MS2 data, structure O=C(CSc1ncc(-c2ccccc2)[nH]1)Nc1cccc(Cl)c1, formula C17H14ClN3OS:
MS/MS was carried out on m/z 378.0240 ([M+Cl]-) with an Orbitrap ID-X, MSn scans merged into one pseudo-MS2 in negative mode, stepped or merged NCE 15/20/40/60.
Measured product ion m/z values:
| m/z | rel. int. | ion |
|---|---|---|
| 342.047 | 100 | C17H13ClN3OS- |
| 187.033 | 58 | C10H7N2S- |
| 215.028 | 37 | C11H7N2OS- |
| 174.025 | 26 | C9H6N2S- |
| 126.011 | 15 | C6H5ClN- |
| 57.976 | 10 | CNS- |
| 143.061 | 6 | C9H7N2- |
| 175.033 | 4 | C9H7N2S- |
| 141.046 | 4 | C9H5N2- |
| 116.051 | 3 | C8H6N- |
| 160.023 | 3 | C9H6NS- |
| 56.980 | 2 | C2HS- |
